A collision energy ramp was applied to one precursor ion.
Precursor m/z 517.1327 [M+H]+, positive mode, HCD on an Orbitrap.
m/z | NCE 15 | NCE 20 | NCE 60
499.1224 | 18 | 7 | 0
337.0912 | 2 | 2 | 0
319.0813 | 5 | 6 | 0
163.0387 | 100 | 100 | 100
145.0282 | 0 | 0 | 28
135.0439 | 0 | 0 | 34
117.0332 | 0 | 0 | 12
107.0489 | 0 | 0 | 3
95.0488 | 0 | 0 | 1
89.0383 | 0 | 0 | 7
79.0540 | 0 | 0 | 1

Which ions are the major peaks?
499.1224 C25H23O11+, 163.0387 C9H7O3+, 145.0282 C9H5O2+, 135.0439 C8H7O2+, 117.0332 C8H5O+
Empirical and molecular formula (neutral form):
C25H24O12
Structural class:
Organic oxygen compounds > Organooxygen compounds > Alcohols and polyols
Origin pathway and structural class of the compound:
Shikimates and Phenylpropanoids / Phenylpropanoids (C6-C3)
Deduced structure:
O=C(C=Cc1ccc(O)c(O)c1)OC1CC(O)(C(=O)O)CC(OC(=O)C=Cc2ccc(O)c(O)c2)C1O
Common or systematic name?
Dicaffeoylquinic acid
Family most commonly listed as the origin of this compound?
Asteraceae
